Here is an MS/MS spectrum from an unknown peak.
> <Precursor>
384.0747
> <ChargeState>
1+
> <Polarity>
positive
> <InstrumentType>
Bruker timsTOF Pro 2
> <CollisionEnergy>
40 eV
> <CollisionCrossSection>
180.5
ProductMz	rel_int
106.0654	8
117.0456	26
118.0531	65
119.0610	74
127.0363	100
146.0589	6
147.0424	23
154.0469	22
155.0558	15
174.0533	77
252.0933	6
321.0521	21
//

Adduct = [M+H]+
Precursor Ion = C15H13F3N5O2S+
Fragments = 174.0533 C8H7F3N+, 147.0424 C7H6F3+, 106.0654 C7H8N+
Formula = C15H12F3N5O2S
Groups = aniline nitrogen, sulfonamide, benzene ring, trifluoromethyl
Smiles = c1ccc(-n2cnnn2)cc1S(=O)(=O)Nc1ccc(C)c(C(F)(F)F)c1
